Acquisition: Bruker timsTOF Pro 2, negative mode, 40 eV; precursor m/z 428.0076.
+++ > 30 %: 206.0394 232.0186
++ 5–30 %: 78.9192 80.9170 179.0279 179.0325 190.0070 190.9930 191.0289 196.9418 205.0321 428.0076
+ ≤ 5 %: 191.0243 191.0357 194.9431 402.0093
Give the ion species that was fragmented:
[M-H]-
What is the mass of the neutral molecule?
429.0147
Major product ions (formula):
232.0186 C10H6N3O2S-, 206.0394 C9H8N3OS-, 191.0289 C9H7N2OS-, 179.0279 C8H7N2OS-, 78.9192 Br-
Determine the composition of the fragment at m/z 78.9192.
Br-
Loss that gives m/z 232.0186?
C9H9Br
Substructure-indicative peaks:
78.9192 = bromide
Determine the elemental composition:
C19H16BrN3O2S
Substructures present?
amide; benzene ring; thiazole; aryl bromide
Proposed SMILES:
CC(=O)Nc1ccc2nc(NC(=O)C3(c4ccc(Br)cc4)CC3)sc2c1
Known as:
1-(4-bromophenyl)-N-(6-acetamido-1,3-benzothiazol-2-yl)cyclopropane-1-carboxamide
